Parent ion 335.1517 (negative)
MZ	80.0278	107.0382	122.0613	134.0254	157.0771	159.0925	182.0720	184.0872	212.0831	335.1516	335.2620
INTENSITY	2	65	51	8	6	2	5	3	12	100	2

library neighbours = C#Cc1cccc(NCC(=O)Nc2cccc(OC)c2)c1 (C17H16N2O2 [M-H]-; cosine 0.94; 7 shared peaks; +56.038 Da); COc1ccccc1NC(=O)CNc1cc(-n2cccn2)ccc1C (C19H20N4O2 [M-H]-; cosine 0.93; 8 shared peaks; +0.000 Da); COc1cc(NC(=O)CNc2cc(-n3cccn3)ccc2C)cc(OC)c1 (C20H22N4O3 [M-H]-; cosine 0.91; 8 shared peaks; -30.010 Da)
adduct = [M-H]-
candidate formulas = C19H20N4O2 (+1.0 ppm), C16H26F2O3S (+5.7 ppm), C12H25FN6S2 (+7.0 ppm), C13H25ClN4O4 (+7.6 ppm), C16H30ClO3P (-9.3 ppm); 45 CHNOPSFCl formulas within 10 ppm
formula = C19H20N4O2
fragments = 212.0831 C12H10N3O-; 134.0254 C7H4NO2-; 122.0613 C7H8NO-
smiles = c1ccc(NC(=O)CNc2cc(-n3cccn3)ccc2C)cc1OC
name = N-(3-methoxyphenyl)-2-{[2-methyl-5-(1H-pyrazol-1-yl)phenyl]amino}acetamide
instrument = Bruker timsTOF Pro 2
collision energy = stepped 20/40/60 eV
ccs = 190.6
